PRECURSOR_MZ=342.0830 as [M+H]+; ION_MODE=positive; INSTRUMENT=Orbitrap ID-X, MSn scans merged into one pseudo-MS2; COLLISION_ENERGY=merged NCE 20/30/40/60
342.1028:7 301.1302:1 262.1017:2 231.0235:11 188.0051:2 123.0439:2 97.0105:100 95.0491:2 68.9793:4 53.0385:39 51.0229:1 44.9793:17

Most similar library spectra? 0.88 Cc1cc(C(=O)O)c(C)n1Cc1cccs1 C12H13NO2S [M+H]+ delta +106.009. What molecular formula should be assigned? C15H19NO4S2. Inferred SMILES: CCOc1ccc(OCC)c(S(=O)(=O)NCc2cccs2)c1.
